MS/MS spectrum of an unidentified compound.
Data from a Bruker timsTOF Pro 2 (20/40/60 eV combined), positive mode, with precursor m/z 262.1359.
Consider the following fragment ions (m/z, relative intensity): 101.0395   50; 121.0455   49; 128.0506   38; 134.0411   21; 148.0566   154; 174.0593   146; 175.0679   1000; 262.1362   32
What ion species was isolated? [M+H]+. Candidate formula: C14H16FN3O. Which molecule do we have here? N-[(4-fluorophenyl)(1H-imidazol-2-yl)methyl]butanamide. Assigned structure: CCCC(=O)NC(c1ccc(F)cc1)c1ncc[nH]1.
